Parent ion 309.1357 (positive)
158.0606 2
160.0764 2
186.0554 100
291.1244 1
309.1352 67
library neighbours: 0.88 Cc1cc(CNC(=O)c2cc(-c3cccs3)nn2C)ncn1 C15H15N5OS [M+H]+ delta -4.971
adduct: [M+H]+
candidate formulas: C9H18ClFN8O (+2.6 ppm), C17H16N4O2 (+3.6 ppm), C11H18F2N4O4 (-3.9 ppm); 35 CHNOPSFCl formulas within 10 ppm
formula: C17H16N4O2
fragments: 186.0554 C11H8NO2+
rdbe: 12
smiles: c1cc(C(=O)NCc2ccnc(C)n2)c(C)nc1-c1ccco1
instrument: Bruker timsTOF Pro 2
collision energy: 20 eV
ccs: 176.0
